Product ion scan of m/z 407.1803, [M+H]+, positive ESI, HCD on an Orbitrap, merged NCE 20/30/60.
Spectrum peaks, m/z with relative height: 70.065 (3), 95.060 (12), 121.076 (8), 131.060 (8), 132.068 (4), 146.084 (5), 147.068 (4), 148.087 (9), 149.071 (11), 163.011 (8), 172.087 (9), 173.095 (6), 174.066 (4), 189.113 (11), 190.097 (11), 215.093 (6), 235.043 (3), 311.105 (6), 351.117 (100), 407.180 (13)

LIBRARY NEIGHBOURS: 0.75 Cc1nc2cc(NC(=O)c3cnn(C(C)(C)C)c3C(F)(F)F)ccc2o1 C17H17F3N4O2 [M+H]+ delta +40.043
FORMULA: C19H21F3N6O
FRAGMENTS: 351.117 C15H14F3N6O+, 189.113 C10H13N4+, 172.087 C10H10N3+, 149.071 C8H9N2O+, 95.060 C5H7N2+
NEUTRAL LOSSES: C4H8 (butene) to 351.117
GROUPS: amide, pyridine, pyrazole, trifluoromethyl
SMILES: Cc1cc(C)n(-c2ccc(NC(=O)c3cnn(C(C)(C)C)c3C(F)(F)F)cn2)n1
